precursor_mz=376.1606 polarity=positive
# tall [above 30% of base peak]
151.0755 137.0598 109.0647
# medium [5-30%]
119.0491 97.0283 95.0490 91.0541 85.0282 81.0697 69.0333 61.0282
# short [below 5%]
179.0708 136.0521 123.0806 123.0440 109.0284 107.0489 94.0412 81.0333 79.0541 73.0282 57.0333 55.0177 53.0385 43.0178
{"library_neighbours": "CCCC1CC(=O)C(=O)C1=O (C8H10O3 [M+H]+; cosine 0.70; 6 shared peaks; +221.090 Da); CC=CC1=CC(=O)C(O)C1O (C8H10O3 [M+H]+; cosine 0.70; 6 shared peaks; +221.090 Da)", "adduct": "[M+NH4]+", "formula": "C16H22O9", "fragments": "151.0755 C9H11O2+, 137.0598 C8H9O2+, 109.0647 C7H9O+", "class": "Organooxygen compounds / Carbohydrates and carbohydrate conjugates", "smiles": "C1(O)C(O)C(CO)OC(Oc2cccc(CCC(=O)O)c2OC)C1O", "instrument": "Orbitrap ID-X", "collision_energy": "NCE 60"}
